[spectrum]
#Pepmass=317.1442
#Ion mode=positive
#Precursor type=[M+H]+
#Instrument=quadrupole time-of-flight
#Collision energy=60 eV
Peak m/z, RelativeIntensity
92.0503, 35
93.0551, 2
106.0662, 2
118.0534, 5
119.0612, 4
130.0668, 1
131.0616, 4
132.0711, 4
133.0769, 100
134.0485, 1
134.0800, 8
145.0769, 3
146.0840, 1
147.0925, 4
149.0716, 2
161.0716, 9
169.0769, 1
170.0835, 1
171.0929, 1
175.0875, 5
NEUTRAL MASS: 316.1358
FORMULA: C16H20N4OS
PRECURSOR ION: C16H21N4OS+
FRAGMENTS: 161.0716 C9H9N2O+; 133.0769 C8H9N2+; 92.0503 C6H6N+
SMILES: CCc1nnsc1C(=O)N1c2ccccc2N(C)CCC1C
